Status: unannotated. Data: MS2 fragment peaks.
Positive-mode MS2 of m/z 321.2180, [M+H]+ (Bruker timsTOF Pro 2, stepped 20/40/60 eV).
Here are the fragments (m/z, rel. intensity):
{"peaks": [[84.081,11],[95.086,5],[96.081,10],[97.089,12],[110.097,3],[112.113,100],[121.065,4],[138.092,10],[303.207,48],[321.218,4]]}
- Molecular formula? C18H28N2O3
- Which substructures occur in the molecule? alcohol; urea; benzene ring; pyrrolidine
- What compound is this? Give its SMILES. CCOc1cccc(CCNC(=O)N2CCCC2C(C)(C)O)c1
- What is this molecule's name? N-[2-(3-ethoxyphenyl)ethyl]-2-(2-hydroxypropan-2-yl)pyrrolidine-1-carboxamide
